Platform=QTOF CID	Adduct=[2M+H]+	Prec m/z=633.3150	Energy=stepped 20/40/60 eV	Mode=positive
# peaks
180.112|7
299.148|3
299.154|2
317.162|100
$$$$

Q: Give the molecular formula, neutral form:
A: C16H20N4O3
Q: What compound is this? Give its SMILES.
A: Cc1noc(CC2(O)CCCN(C(=O)Cc3cccnc3)C2)n1
